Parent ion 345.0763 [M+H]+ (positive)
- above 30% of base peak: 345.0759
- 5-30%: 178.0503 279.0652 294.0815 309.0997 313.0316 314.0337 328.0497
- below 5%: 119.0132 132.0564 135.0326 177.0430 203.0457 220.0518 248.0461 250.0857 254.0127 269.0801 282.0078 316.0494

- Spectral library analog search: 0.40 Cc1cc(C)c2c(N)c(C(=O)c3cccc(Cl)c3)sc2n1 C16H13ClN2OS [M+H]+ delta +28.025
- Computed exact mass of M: 344.0676
- Deduce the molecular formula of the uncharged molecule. C16H13ClN4O3
- Key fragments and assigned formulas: 328.0497 C16H11ClN3O3+, 314.0337 C15H9ClN3O3+, 309.0997 C16H13N4O3+
- What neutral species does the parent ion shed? H3N (ammonia) to 328.0497; ClH (hydrogen chloride) to 309.0997
- Can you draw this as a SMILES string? COC(=O)c1ccc2c(=O)[nH]c(C(Cl)=Cc3cnn(C)c3)nc2c1
- MS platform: Bruker timsTOF Pro 2
- Energy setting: 20/40/60 eV combined
- CCS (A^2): 181.5
